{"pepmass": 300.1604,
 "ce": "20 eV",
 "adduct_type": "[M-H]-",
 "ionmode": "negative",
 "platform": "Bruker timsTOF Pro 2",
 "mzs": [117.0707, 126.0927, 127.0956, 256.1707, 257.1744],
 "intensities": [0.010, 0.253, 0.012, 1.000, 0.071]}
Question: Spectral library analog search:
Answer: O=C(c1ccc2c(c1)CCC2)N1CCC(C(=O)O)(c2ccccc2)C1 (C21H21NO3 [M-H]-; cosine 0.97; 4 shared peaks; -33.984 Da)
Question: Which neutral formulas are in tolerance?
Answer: C18H23NO3 (-0.4 ppm), C13H26F3NOS (-3.5 ppm), C11H20FN7O2 (+4.7 ppm), C14H19N7O (+8.5 ppm), C16H20FN5 (-8.6 ppm); 18 CHNOPSFCl formulas within 10 ppm
Question: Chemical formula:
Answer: C18H23NO3
Question: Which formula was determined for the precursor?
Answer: C18H22NO3-
Question: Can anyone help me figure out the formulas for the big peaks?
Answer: 256.1707 C17H22NO-, 126.0927 C7H12NO-
Question: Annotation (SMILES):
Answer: CC1(C(=O)N2CCC(C(=O)O)(c3ccccc3)C2)CCCC1
